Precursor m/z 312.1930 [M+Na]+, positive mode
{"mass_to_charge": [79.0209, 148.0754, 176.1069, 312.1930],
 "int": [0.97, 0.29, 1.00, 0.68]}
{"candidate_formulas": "C18H27NO2 (-1.4 ppm), C11H27N7S (-3.8 ppm), C11H24FN7O (+4.0 ppm); 4 CHNOPSFCl formulas within 5 ppm", "formula": "C18H27NO2", "smiles": "CC(C)C(O)CC(=O)N1CCC(Cc2ccccc2)CC1", "instrument": "Orbitrap ID-X", "collision_energy": "NCE 30"}
